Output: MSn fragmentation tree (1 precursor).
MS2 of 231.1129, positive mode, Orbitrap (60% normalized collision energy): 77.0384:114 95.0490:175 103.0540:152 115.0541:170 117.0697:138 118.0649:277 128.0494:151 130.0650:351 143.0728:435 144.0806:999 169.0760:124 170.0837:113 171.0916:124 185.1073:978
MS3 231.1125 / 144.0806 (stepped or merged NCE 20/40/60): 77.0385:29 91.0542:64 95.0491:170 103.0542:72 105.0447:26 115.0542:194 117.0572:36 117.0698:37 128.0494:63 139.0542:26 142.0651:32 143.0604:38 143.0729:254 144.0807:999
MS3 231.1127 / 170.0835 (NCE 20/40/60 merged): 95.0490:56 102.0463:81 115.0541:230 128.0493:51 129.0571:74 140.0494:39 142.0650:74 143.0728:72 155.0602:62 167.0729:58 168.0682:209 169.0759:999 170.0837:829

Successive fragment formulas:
C13H15N2O2+, minus C2H5O2 gives C11H10N2+
{"adduct": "[M+H]+", "formula": "C13H14N2O2", "smiles": "C(C(=O)O)c1c(C)nn(-c2ccccc2)c1C"}
